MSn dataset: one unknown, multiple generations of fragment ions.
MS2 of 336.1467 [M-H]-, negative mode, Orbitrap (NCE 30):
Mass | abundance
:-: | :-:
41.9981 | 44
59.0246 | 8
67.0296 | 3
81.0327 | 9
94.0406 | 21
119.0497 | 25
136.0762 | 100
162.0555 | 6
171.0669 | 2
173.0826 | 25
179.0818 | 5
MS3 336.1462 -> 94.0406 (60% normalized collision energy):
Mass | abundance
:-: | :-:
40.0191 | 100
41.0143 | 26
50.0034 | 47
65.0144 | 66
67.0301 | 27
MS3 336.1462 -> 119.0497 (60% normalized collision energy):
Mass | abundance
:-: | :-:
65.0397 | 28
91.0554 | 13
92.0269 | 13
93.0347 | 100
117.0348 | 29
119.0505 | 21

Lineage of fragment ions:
C18H18N5O2- -(C14H14N2O2)-> C4H4N3-
C18H18N5O2- -(C10H11N5O)-> C8H7O-
State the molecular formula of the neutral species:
C18H19N5O2
Output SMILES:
O=C(NCCc1ccc(O)cc1)Nc1ccn(Cc2ccccn2)n1
